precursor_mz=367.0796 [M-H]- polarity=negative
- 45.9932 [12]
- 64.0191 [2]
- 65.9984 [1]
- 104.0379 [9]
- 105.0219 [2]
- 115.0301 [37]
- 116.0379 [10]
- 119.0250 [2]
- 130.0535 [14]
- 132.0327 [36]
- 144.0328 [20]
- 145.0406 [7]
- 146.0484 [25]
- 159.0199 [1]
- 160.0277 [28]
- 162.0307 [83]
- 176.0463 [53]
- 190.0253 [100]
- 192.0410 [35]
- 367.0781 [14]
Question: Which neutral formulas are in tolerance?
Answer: C16H12N6O5 (-0.1 ppm), C15H22ClFO5S (+2.2 ppm), C13H13FN6O6 (-3.2 ppm), C12H19F2N4O3PS (-4.0 ppm); 74 CHNOPSFCl formulas within 5 ppm
Question: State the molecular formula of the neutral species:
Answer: C16H12N6O5
Question: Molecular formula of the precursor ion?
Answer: C16H11N6O5-
Question: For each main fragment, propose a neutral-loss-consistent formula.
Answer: 192.0410 C8H6N3O3-; 190.0253 C8H4N3O3-; 176.0463 C8H6N3O2-; 162.0307 C7H4N3O2-; 160.0277 C8H4N2O2-; 146.0484 C8H6N2O-; 132.0327 C7H4N2O-; 115.0301 C7H3N2-
Question: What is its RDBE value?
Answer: 14
Question: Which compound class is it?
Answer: Organoheterocyclic compounds > Benzimidazoles
Question: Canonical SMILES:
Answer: O=[N+]([O-])c1ccc2nc(COCc3nc4ccc([N+](=O)[O-])cc4[nH]3)[nH]c2c1
Question: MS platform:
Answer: Orbitrap ID-X, MSn scans merged into one pseudo-MS2
Question: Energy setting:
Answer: merged NCE 20/30/40/60
